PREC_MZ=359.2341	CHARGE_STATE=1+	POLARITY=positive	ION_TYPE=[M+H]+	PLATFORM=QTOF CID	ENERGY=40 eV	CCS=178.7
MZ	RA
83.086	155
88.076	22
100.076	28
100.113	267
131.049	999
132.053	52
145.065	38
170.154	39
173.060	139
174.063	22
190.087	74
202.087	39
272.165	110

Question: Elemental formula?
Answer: C21H30N2O3
Question: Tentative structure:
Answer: CC(C)CC(CNC(=O)CCc1cc2ccccc2o1)N1CCOCC1
Question: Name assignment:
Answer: 3-(1-benzofuran-2-yl)-N-[4-methyl-2-(morpholin-4-yl)pentyl]propanamide
